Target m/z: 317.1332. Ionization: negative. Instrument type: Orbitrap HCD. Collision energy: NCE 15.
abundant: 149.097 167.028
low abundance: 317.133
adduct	[M-H]-
candidate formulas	C17H22N2O2S (+0.9 ppm), C14H23FN2O3S (-2.7 ppm), C11H25Cl2FN4O (+4.8 ppm); 25 CHNOPSFCl formulas within 5 ppm
formula	C17H22N2O2S
fragments	167.028 C7H7N2OS-, 149.097 C10H13O-
smiles	Cc1cc(=O)nc(SCCOc2ccc(C(C)(C)C)cc2)[nH]1
